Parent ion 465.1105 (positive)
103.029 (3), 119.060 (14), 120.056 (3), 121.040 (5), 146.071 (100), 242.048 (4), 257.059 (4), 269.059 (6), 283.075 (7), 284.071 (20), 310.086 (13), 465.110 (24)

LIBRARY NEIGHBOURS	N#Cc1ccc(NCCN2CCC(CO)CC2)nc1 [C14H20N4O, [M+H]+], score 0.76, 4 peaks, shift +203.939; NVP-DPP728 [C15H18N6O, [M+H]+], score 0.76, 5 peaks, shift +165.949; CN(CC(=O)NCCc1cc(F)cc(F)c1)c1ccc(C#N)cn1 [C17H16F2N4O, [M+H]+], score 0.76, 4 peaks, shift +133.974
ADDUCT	[M+H]+
CANDIDATE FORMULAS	C22H18Cl2N8 (+0.2 ppm), C20H14ClFN10O (+1.6 ppm), C15H27F6O3PS2 (-2.4 ppm); 201 CHNOPSFCl formulas within 5 ppm
FORMULA	C22H18Cl2N8
CLASS	Pyrimidines and pyrimidine derivatives
SMILES	c1(C)cnc(-c2cnc(NCCNc3ccc(C#N)cn3)nc2-c2ccc(Cl)cc2Cl)[nH]1
INSTRUMENT	Orbitrap ID-X, MSn scans merged into one pseudo-MS2
COLLISION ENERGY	stepped or merged NCE 15/20/40/45/60
